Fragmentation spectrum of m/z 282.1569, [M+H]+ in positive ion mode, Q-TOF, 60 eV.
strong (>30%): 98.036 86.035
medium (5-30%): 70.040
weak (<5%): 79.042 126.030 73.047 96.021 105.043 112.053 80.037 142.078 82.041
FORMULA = C12H19N5O3
SMILES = COC(C)c1noc(Cn2cnn(C(C)(C)C)c2=O)n1
